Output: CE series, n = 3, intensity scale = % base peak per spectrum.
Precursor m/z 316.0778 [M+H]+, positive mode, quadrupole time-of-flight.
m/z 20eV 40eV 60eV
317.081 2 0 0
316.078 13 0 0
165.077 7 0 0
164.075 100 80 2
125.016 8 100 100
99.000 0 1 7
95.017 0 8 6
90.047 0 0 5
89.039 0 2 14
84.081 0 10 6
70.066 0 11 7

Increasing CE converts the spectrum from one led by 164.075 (C6H14NO2S+) to one led by 125.016 (C7H6Cl+).
{"fragments": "164.075 C6H14NO2S+, 125.016 C7H6Cl+, 89.039 C7H5+, 84.081 C5H10N+, 70.066 C4H8N+", "formula": "C14H18ClNO3S", "smiles": "C1CCN(C(=O)Cc2ccc(Cl)cc2)C1CS(C)(=O)=O"}
